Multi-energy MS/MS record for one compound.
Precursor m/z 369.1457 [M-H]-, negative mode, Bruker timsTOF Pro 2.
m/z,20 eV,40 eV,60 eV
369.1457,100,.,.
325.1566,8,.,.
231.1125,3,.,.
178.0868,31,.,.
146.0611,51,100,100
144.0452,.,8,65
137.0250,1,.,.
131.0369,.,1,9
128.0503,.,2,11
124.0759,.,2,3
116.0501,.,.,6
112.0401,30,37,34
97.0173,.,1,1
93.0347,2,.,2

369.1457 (C20H21N2O5-) rules the low-energy spectrum, and 146.0611 (C9H8NO-) rules the high-energy one.
Neutral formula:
C20H22N2O5
Structure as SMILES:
Cc1oc(CN(C)C(=O)CCN2C(=O)CCc3ccccc32)cc1C(=O)O
